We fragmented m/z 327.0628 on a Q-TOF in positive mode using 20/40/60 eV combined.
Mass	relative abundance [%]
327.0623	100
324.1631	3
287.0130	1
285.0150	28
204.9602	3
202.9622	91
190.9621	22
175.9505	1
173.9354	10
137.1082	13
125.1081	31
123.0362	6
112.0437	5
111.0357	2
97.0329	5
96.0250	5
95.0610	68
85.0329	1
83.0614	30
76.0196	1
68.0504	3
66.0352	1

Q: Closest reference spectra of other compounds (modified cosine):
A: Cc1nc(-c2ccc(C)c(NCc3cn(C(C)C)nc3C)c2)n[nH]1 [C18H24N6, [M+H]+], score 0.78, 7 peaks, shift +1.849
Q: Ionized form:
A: [M+H]+
Q: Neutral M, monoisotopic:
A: 326.0542
Q: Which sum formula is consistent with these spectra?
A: C13H16BrFN4
Q: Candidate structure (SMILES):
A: Cc1nn(C(C)C)cc1CNc1ncc(F)cc1Br
Q: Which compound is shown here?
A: 3-bromo-5-fluoro-N-{[3-methyl-1-(propan-2-yl)-1H-pyrazol-4-yl]methyl}pyridin-2-amine
